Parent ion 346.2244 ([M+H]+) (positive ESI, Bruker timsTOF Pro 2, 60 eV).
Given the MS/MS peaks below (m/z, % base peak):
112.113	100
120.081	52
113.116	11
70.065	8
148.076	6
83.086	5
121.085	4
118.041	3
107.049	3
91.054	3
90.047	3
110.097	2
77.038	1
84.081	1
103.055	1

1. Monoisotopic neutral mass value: 345.2165
2. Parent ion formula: C18H28N5O2+
3. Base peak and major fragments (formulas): 148.076 C9H10NO+; 120.081 C8H10N+; 118.041 C6H4N3+; 112.113 C7H14N+; 107.049 C7H7O+; 83.086 C6H11+; 70.065 C4H8N+
4. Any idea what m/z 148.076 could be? C9H10NO+
5. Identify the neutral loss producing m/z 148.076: C9H18N4O
6. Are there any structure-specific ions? 70.065 = pyrrolinium (proline/pyrrolidine immonium)
7. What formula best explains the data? C18H27N5O2
8. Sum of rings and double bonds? 8
9. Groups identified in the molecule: amide, tertiary amine, aniline nitrogen, pyridine, piperazine, pyrrolidine
10. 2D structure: CC1(C)CCN(CC(=O)N2CCN(c3ncccc3C(N)=O)CC2)C1
11. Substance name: 2-{4-[2-(3,3-dimethylpyrrolidin-1-yl)acetyl]piperazin-1-yl}pyridine-3-carboxamide
